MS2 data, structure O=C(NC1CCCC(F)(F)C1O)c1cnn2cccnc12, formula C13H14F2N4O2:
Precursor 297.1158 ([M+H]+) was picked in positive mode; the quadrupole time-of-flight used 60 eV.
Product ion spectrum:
{"mz_array": [79.0290,91.0293,118.0405,146.0357],
 "intensity_array": [0.028,0.180,0.489,1.000]}
